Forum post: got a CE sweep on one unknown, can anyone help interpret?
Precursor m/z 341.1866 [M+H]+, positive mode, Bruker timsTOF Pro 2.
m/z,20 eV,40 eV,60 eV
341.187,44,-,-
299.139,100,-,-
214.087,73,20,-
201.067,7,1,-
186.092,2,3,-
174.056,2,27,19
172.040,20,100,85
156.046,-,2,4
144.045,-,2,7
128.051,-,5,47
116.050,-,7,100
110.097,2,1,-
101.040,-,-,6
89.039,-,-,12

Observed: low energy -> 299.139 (C17H19N2O3+) base peak; high energy -> 116.050 (C8H6N+) base peak.
Formula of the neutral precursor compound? C20H24N2O3. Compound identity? rac-3-[(3aR,7aS)-octahydrofuro[3,2-c]pyridine-5-carbonyl]-2-propoxyquinoline. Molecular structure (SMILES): CCCOc1nc2ccccc2cc1C(=O)N1CCC2OCCC2C1.
